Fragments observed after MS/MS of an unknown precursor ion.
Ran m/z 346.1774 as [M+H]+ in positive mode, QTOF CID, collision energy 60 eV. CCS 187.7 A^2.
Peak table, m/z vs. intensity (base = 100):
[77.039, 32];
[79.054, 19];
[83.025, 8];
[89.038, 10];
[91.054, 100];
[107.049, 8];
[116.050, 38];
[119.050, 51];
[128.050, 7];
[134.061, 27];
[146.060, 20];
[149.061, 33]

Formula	C18H23N3O4
Smiles	COCc1ccccc1C(=O)NCC1CC(c2nc(C)no2)CC1O
